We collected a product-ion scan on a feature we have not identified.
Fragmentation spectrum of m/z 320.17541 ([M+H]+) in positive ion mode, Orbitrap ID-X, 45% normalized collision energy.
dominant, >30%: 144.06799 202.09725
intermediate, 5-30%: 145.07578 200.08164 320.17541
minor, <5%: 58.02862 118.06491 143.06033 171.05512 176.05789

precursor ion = C20H22N3O+
formula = C20H21N3O
smiles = Cc1ccc(C(C)N(C)C(=O)c2ccc(-n3ccnc3)cc2)cc1
